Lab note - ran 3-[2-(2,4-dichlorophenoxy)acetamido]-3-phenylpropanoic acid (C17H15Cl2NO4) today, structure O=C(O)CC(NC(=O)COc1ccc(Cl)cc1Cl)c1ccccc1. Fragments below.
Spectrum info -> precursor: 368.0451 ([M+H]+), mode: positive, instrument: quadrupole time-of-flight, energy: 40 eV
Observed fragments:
251.002 2
219.993 3 C8H8Cl2NO2+
174.972 88 C7H5Cl2O+
146.977 15 C6H5Cl2+
144.961 5 C6H3Cl2+
131.050 25 C9H7O+
118.066 18 C8H8N+
111.000 8 C6H4Cl+
107.050 100 C7H7O+
106.066 8 C7H8N+
103.055 7 C8H7+
91.055 6 C7H7+
79.055 20 C6H7+
77.039 5 C6H5+
CCS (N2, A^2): 182.2
